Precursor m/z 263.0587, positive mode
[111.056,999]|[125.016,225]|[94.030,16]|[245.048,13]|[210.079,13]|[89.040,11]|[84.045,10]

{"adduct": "[M+H]+", "neutral_mass": "262.0509", "formula": "C13H11ClN2O2", "diagnostic_ions": "125.016 = chlorobenzyl", "groups": "amide, benzene ring, pyridine, aryl chloride", "smiles": "O=C(Cc1cccc(Cl)c1)Nc1c[nH]ccc1=O", "instrument": "Bruker timsTOF Pro 2", "collision_energy": "40 eV", "ccs": "160.8"}
